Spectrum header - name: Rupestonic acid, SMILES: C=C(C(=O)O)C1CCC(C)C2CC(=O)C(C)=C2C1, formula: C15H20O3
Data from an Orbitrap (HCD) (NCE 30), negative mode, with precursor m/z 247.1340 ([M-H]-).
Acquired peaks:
- 109.066/4.3 <C7H9O->
- 120.058/2.3 <C8H8O->
- 135.082/3.1 <C9H11O->
- 149.097/3.9 <C10H13O->
- 163.113/8.1 <C11H15O->
- 188.120/4.5 <C13H16O->
- 203.143/100.0 <C14H19O->
- 247.133/13.8 <C15H19O3->
